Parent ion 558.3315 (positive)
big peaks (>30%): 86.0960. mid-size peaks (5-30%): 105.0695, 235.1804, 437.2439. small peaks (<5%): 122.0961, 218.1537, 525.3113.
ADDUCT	[M+H]+
FORMULA	C34H43N3O4
CLASS	Carboxylic acids and derivatives / Amino acids, peptides, and analogues
SMILES	c1ccccc1C(C)NC(=O)C(NC(=O)C(CCCc1ccc(-c2ccccc2)c(C)c1)CC(=O)NO)C(C)(C)C
INSTRUMENT	Orbitrap ID-X
COLLISION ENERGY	NCE 15
